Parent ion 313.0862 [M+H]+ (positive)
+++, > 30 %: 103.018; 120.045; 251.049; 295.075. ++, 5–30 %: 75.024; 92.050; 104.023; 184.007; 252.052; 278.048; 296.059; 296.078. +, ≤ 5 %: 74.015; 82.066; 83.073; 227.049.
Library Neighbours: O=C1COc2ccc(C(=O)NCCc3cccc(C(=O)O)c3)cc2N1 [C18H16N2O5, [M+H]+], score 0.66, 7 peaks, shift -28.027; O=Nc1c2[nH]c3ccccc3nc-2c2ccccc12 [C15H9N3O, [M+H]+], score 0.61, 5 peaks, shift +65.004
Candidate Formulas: C18H13FO4 (-2.8 ppm), C13H16N2O5S (+3.0 ppm), C11H18FO7P (+4.8 ppm), C13H16F4O2S (-5.7 ppm), C13H17ClN4OS (-7.2 ppm); 67 CHNOPSFCl formulas within 10 ppm
Formula: C13H16N2O5S
Smiles: NC(=O)c1ccc(S(=O)(=O)N2CCC(CC(=O)O)C2)cc1
Instrument: Bruker timsTOF Pro 2
Collision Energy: 20/40/60 eV combined
Ccs: 168.0
